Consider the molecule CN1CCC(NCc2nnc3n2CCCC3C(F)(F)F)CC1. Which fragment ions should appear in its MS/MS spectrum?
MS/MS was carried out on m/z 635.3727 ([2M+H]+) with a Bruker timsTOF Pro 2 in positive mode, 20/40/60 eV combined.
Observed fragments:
(70.066;3) (C4H8N+)
(96.082;3) (C6H10N+)
(98.097;7) (C6H12N+)
(127.123;12) (C7H15N2+)
(318.191;100) (C14H23F3N5+)
